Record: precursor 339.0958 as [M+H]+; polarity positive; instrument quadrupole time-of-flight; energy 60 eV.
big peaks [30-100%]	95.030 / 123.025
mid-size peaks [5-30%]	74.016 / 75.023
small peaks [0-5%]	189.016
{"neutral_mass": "338.0878", "formula": "C16H13F3N2O3", "precursor_ion": "C16H14F3N2O3+", "fragments": "189.016 C8H4F3O2+; 75.023 C6H3+", "smiles": "c1(C(=O)N2CC(C)Oc3ncccc32)ccccc1OC(F)(F)F"}
